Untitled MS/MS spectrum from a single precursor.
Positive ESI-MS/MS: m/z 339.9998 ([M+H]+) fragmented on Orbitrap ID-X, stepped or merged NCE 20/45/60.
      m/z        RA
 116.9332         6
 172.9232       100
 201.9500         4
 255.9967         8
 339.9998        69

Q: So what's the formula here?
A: C14H14BrNO2S
Q: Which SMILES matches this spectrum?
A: O=C(c1ccc(Br)o1)N1CCC(c2cccs2)CC1
